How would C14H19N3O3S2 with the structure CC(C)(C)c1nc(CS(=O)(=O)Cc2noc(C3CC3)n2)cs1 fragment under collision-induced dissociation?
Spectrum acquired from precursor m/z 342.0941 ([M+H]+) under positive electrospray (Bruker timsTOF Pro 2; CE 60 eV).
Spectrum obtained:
strong (>30%): 155.077 [C8H13NS+] 140.054 [C7H10NS+] 98.006 [C4H4NS+]
medium (5-30%): 154.069 [C8H12NS+] 112.022 70.995
weak (<5%): 85.011
CCS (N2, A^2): 177.3
